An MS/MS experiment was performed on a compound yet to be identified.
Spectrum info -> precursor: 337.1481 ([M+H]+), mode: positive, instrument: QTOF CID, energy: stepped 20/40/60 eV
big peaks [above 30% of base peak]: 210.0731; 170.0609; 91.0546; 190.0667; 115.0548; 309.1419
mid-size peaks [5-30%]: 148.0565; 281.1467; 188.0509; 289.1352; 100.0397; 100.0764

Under [M+H]+, neutral M equals 337.1481 - 1.0073 = 336.1408 Da.
The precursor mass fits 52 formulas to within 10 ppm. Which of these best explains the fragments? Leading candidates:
C11H16N10O3 +0.4 ppm, 59%
C15H25FO5S +0.4 ppm, 62%
C18H22ClFN2O +1.1 ppm, 64%
C17H22FN2O2P +1.6 ppm, 72%
C16H18F2N4O2 +3.1 ppm, 97%
Top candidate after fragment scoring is C16H18F2N4O2 at +3.1 ppm with RDBE 9.
Interpretation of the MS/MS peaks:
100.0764 C5H10NO+, loss of C11H9F2N3O
100.0397 C4H6NO2+, loss of C12H13F2N3
91.0546 C7H7+, loss of C9H12F2N4O2
Annotation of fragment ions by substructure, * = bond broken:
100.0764 *N1CCC(OC)C1
Note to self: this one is c1cccc(C(F)(F)Cn2cc(C(=O)N3CCC(OC)C3)nn2)c1, C16H18F2N4O2.
